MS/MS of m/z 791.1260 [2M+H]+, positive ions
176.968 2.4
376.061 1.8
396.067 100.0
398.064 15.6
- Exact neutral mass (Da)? 395.0585
- Neutral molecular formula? C14H16F3N3O3S2
- Structure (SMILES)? COc1ccsc1S(=O)(=O)NCC1CCc2nc(C(F)(F)F)cn2C1
- Which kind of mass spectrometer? Bruker timsTOF Pro 2
- Collision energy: 20/40/60 eV combined
- CCS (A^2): 247.4
